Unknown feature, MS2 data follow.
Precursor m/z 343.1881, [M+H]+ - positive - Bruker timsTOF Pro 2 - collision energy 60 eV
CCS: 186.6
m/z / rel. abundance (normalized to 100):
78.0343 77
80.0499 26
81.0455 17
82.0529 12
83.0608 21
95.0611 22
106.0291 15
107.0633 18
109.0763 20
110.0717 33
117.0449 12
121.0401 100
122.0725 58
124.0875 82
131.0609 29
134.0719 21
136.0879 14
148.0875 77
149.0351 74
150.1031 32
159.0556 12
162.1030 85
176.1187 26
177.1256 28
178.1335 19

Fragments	162.1030 C9H12N3+, 148.0875 C8H10N3+, 124.0875 C6H10N3+, 121.0401 C6H5N2O+, 78.0343 C5H4N+
Formula	C17H22N6O2
Smiles	Cc1cc(N2CCCC(NC(=O)c3ccc(C(N)=O)nc3)C2)n(C)n1
